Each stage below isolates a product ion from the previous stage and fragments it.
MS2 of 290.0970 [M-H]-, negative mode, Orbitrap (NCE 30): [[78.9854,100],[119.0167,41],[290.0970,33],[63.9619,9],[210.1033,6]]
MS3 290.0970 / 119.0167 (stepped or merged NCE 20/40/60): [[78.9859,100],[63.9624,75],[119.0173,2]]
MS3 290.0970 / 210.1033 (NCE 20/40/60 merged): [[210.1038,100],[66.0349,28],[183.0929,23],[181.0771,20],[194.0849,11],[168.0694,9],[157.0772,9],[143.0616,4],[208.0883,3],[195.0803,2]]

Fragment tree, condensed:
C14H16N3O2S-, minus C10H9N3 gives C4H7O2S-
C14H16N3O2S-, minus CH4O2S gives C13H12N3-
What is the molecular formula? C14H17N3O2S. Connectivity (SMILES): Cc1ccc2ncnc(NCC3(S(C)(=O)=O)CC3)c2c1.
